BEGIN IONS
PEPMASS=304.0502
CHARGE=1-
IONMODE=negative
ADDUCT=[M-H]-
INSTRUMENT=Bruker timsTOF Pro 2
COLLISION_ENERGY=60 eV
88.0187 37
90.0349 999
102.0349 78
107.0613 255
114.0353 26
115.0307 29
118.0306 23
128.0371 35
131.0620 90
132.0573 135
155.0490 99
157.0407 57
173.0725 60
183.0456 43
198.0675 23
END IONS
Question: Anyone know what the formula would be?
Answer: C14H12ClN3O3
Question: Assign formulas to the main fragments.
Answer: 132.0573 C7H6N3-, 107.0613 C6H7N2-, 90.0349 C6H4N-, 88.0187 C6H2N-
Question: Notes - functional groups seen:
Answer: carboxylic acid; amide; benzene ring; pyrazole; aryl chloride
Question: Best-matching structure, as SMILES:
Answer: O=C(O)c1cc(Cl)cc(NC(=O)c2cc(C3CC3)[nH]n2)c1
Question: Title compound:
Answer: 3-chloro-5-(5-cyclopropyl-1H-pyrazole-3-amido)benzoic acid
